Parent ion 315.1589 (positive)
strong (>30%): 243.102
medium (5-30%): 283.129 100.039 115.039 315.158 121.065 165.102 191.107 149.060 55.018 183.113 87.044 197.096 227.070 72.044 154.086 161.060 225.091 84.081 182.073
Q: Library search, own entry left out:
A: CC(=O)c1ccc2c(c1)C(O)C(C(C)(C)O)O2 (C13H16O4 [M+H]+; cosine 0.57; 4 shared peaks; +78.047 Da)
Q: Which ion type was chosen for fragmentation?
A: [M+H-H2O]+
Q: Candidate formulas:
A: C19H24O5 (-0.6 ppm), C10H26FN4O5P (-0.9 ppm), C14H24F4O4 (+3.4 ppm), C20H20N4O (-4.6 ppm), C9H26Cl2N8O (+4.6 ppm); 23 CHNOPSFCl formulas within 5 ppm
Q: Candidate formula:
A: C19H24O5
Q: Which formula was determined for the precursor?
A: C19H23O4+
Q: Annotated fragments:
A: 243.102 C15H15O3+, 191.107 C12H15O2+, 149.060 C9H9O2+, 121.065 C8H9O+, 55.018 C3H3O+
Q: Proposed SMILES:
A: Cc1cc(O)cc(Oc2cc(C)c(CC(O)C(C)(C)O)c(O)c2)c1
Q: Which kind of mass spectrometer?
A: Orbitrap ID-X, MSn scans merged into one pseudo-MS2
Q: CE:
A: merged NCE 15/20/40/60
